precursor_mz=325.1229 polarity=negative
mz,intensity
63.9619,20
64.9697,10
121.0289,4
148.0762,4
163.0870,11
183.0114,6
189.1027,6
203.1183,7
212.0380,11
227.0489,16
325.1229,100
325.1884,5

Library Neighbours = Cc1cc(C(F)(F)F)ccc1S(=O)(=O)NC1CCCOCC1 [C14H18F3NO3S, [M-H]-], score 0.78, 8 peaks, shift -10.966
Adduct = [M-H]-
Neutral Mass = 326.1300
Candidate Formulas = C15H22N2O4S (+0.5 ppm), C8H17ClF2N10 (+2.3 ppm), C17H24Cl2N2 (-4.5 ppm), C13H27O5PS (-4.6 ppm); 27 CHNOPSFCl formulas within 5 ppm
Formula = C15H22N2O4S
Fragments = 227.0489 C9H11N2O3S-; 212.0380 C9H10NO3S-; 63.9619 O2S-
Rdbe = 6
Smiles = N(C1CCCOCC1)S(=O)(=O)c1cccc(C(=O)N(C)C)c1
Instrument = Orbitrap ID-X
Collision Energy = merged NCE 20/45/60
